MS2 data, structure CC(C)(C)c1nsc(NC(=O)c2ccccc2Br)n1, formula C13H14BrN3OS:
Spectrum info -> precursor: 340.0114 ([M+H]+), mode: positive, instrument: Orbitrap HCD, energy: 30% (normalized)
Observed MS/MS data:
m/z 182.944 = 100 [C7H4BrO+]; 213.932 = 6; 256.938 = 14; 340.011 = 12 [C13H15BrN3OS+].
